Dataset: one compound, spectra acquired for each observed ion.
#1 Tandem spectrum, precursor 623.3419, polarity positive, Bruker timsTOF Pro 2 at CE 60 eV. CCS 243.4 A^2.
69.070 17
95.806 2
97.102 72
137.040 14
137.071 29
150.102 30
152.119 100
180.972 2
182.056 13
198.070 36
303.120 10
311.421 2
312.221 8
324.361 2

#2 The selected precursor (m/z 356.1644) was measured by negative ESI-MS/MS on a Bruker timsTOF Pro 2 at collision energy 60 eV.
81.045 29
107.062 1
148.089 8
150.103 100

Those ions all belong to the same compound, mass 311.1673 from 623.3419 as [2M+H]+; 311.1662 from 356.1644 as [M+HCOO]-.
FORMULA	C15H25N3O2S
FRAGMENTS	from the [M+HCOO]- precursor, 150.103 C8H12N3-; 148.089 C8H10N3-; 81.045 C4H5N2-
SMILES	CC1CC(C)(CS(=O)(=O)N2CCCC(c3ccn[nH]3)C2)C1
